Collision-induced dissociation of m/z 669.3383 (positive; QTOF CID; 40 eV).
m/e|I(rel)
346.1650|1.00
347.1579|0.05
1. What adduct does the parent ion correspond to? [2M+Na]+
2. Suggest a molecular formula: C18H21N5O
3. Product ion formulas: 346.1650 C18H21N5NaO+
